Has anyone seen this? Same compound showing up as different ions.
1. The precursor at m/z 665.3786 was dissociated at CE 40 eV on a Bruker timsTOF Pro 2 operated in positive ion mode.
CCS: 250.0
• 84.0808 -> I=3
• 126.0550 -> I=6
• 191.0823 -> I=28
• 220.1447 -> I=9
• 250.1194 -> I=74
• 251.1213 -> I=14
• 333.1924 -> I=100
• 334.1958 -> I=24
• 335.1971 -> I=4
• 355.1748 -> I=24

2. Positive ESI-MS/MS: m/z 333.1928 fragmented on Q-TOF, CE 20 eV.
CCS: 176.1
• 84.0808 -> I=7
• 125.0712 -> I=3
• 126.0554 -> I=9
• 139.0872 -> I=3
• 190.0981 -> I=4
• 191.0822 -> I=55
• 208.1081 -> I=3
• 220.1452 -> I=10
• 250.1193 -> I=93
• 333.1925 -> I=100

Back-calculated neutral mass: 332.1857 from 665.3786 as [2M+H]+, 332.1855 from 333.1928 as [M+H]+.
{"formula": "C17H24N4O3", "fragments": "from the [2M+H]+ precursor, 333.1924 C17H25N4O3+, 220.1447 C12H18N3O+, 191.0823 C10H11N2O2+, 126.0550 C6H8NO2+, 84.0808 C5H10N+", "smiles": "CC(=O)N1CC(C(=O)N2CCCCC2c2nnc(C3CCC3)o2)C1"}
